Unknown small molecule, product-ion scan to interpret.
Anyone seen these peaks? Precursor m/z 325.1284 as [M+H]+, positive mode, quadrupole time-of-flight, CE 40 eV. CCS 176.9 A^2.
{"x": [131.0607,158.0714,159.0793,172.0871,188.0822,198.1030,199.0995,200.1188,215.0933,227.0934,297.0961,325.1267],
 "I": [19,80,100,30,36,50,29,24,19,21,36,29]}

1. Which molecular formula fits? C15H15F3N4O
2. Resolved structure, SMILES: C1(N(CC(F)(F)F)C(=O)c2cncc(-c3cnn(C)c3)c2)CC1
3. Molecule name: N-cyclopropyl-5-(1-methyl-1H-pyrazol-4-yl)-N-(2,2,2-trifluoroethyl)pyridine-3-carboxamide
